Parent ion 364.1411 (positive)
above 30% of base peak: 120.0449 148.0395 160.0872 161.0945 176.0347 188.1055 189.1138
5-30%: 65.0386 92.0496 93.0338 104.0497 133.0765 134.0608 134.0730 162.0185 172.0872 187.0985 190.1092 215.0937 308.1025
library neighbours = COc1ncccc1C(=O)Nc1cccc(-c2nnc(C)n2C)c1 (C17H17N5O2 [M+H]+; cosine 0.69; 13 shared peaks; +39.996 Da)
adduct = [M+H]+
formula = C19H17N5O3
fragments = 189.1138 C10H13N4+; 176.0347 C9H6NO3+; 120.0449 C7H6NO+
smiles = Cc1nnc(-c2cccc(NC(=O)c3cccc4c3oc(=O)n4C)c2)n1C
instrument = Bruker timsTOF Pro 2
collision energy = 60 eV
ccs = 192.1
